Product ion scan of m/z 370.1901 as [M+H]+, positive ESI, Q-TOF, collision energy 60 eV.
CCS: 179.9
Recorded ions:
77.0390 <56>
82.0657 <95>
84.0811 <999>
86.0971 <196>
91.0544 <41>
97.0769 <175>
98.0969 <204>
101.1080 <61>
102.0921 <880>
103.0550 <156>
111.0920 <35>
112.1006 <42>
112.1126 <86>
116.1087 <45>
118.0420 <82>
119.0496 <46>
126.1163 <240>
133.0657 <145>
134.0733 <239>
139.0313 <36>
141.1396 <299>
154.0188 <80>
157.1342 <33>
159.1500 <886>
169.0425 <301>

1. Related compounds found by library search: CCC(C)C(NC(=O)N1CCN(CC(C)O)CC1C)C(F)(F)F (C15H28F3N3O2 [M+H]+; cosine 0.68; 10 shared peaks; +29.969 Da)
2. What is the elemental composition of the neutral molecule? C18H28ClN3O3
3. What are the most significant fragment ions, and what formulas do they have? 159.1500 C8H19N2O+, 102.0921 C5H12NO+, 84.0811 C5H10N+
4. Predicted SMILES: COc1ccc(CCNC(=O)N2CCN(CC(C)O)C(C)C2)c(Cl)c1
